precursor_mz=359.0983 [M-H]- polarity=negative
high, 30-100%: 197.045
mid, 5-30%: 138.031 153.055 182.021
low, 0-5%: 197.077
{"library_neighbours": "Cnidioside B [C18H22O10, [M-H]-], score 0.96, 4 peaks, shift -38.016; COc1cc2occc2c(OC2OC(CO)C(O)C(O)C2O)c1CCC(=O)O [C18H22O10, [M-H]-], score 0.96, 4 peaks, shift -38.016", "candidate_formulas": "C15H20O10 (-0.2 ppm), C18H21N2O2PS (-1.6 ppm), C25H13FN2 (-1.9 ppm), C12H17F5N4OS (+3.5 ppm); 54 CHNOPSFCl formulas within 5 ppm", "formula": "C15H20O10", "smiles": "COc1cc(C(=O)O)cc(OC)c1OC1OC(CO)C(O)C(O)C1O", "name": "Glucosyringic acid", "instrument": "Orbitrap ID-X", "collision_energy": "NCE 30%"}
